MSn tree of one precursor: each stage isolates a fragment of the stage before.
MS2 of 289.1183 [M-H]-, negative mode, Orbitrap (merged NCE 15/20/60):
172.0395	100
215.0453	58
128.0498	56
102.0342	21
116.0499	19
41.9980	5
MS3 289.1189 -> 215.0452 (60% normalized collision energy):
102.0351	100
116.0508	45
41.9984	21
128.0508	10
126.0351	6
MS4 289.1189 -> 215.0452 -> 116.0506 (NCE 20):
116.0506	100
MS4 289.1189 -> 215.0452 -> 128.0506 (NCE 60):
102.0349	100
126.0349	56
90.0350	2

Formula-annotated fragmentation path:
C15H17N2O4- -(C4H10O)-> C11H7N2O3- -(C3HNO3)-> C8H6N-
C15H17N2O4- -(C4H10O)-> C11H7N2O3- -(C2HNO3)-> C9H6N-
Q: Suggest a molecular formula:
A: C15H18N2O4
Q: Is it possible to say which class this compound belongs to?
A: Carboxylic acids and derivatives
Q: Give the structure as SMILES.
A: c1cc(C#N)ccc1CC(NC(=O)OC(C)(C)C)C(=O)O
